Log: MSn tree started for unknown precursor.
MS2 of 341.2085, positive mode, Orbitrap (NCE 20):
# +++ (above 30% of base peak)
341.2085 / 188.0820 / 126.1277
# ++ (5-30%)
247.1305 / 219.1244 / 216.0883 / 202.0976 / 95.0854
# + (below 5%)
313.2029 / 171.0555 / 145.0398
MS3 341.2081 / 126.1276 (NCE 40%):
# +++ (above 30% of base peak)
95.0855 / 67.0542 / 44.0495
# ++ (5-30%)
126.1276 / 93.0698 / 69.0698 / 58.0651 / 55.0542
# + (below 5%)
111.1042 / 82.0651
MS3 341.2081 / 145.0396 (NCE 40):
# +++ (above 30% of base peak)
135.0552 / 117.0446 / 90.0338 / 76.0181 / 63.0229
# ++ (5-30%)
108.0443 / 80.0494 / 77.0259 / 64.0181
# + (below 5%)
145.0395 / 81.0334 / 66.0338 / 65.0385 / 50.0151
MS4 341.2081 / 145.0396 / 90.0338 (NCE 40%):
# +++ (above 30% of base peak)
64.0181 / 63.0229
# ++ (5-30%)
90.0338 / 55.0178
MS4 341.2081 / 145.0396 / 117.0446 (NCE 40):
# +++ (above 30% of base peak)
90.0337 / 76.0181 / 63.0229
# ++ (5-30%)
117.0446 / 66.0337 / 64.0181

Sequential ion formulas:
C18H25N6O+, minus C10H9N5O gives C8H16N+
C18H25N6O+, minus C10H20N4 gives C8H5N2O+, minus C2HNO gives C6H4N+
C18H25N6O+, minus C10H20N4 gives C8H5N2O+, minus CO gives C7H5N2+
Adduct: [M+H]+
Formula: C18H24N6O
Smiles: CN1CCN(C(=O)c2cncc(-n3ccnn3)c2)C2(CCCCC2)C1
